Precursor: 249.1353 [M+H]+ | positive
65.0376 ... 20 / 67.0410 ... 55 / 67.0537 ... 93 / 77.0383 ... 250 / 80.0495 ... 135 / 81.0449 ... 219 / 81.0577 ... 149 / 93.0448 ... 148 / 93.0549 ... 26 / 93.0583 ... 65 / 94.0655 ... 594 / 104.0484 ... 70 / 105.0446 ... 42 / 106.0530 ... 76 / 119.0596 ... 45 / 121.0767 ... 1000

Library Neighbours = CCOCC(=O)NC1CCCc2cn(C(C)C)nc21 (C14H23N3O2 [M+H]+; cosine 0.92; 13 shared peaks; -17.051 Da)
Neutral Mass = 248.1273
Candidate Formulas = C12H16N4O2 (+2.8 ppm), C12H24OS2 (+4.7 ppm), C7H17ClN8 (+6.3 ppm); 8 CHNOPSFCl formulas within 10 ppm
Formula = C12H16N4O2
Precursor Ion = C12H17N4O2+
Smiles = O=C1CN(C(=O)C2CCCc3[nH]ncc32)CCN1
Instrument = Bruker timsTOF Pro 2
Collision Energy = 60 eV
Ccs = 162.2
